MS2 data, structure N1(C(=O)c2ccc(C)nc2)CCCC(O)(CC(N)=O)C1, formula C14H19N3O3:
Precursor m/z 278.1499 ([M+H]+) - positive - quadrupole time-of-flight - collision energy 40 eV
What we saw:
<peaks>
(65.0380, 3) C5H5+
(92.0498, 64) C6H6N+
(96.0817, 8) C6H10N+
(120.0446, 100) C7H6NO+
(122.0600, 12) C7H8NO+
(219.1143, 8) C12H15N2O2+
</peaks>
Collision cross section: 161.1
